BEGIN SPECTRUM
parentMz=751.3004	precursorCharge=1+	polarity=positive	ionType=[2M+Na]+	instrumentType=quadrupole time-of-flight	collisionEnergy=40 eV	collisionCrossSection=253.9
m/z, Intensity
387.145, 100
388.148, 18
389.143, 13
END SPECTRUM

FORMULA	C19H25ClN2O3
PRECURSOR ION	C38H50Cl2N4NaO6+
